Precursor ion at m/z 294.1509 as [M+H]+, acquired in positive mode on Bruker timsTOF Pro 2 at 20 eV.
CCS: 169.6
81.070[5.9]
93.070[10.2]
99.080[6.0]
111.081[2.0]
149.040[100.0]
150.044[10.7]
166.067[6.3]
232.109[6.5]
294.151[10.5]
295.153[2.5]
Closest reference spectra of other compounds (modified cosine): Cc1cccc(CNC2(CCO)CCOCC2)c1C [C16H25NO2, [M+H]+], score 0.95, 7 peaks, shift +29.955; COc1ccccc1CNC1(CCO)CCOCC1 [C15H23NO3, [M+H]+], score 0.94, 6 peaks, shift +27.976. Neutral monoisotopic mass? 293.1427. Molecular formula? C16H20FNO3. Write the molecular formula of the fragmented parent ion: C16H21FNO3+. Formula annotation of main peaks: 232.109 C14H16O3+, 166.067 C9H9FNO+, 149.040 C9H6FO+, 99.080 C6H11O+, 93.070 C7H9+. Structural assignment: OCCC1(NCc2cc3cc(F)ccc3o2)CCOCC1. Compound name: 2-(4-{[(5-fluoro-1-benzofuran-2-yl)methyl]amino}oxan-4-yl)ethan-1-ol.
